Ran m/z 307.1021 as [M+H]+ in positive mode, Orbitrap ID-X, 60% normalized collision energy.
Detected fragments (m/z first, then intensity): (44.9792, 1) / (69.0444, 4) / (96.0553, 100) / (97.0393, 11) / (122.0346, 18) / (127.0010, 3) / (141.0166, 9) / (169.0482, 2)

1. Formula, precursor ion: C14H16FN4OS+
2. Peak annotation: 141.0166 C7H6FS+, 122.0346 C5H4N3O+, 97.0393 C4H5N2O+, 96.0553 C4H6N3+, 69.0444 C3H5N2+
3. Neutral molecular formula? C14H15FN4OS
4. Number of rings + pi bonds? 9
5. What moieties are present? urea, thioether, benzene ring, pyrimidine, aryl fluoride
6. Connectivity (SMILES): O=C(NCCCSc1ccc(F)cc1)Nc1ncccn1
